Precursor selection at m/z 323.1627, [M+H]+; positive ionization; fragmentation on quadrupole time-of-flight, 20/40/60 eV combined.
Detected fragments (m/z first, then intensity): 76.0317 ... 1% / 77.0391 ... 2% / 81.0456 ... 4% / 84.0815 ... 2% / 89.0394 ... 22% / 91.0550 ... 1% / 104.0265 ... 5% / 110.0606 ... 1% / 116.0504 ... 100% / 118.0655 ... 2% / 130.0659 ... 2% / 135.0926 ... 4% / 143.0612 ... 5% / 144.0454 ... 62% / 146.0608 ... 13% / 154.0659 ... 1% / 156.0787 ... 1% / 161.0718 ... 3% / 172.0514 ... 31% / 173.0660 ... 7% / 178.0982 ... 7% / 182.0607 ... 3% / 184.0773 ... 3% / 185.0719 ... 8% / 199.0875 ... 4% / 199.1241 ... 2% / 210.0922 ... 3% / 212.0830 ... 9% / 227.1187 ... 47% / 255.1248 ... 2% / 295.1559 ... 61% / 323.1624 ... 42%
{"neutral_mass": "322.1542", "precursor_ion": "C17H19N6O+", "fragments": "172.0514 C9H6N3O+; 144.0454 C9H6NO+; 116.0504 C8H6N+", "formula": "C17H18N6O", "rdbe": "12", "groups": "amide; benzene ring; piperidine; pyrazole", "smiles": "O=C(c1ccccc1-n1ccnn1)N1CCCC(n2cccn2)C1"}
